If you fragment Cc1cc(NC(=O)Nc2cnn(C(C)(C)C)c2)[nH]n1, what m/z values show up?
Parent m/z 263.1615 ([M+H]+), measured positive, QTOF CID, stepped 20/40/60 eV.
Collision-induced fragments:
# 质荷比,相对强度,归属
81.045,7,C4H5N2+
82.041,2,C3H4N3+
84.056,96,C3H6N3+
96.056,11,C4H6N3+
98.072,43,C4H8N3+
110.035,8,C4H4N3O+
124.051,100,C5H6N3O+
140.119,45,C7H14N3+
189.089,4,C8H9N6+
207.099,86,C8H11N6O+
245.152,3,C12H17N6+
263.162,64,C12H19N6O+
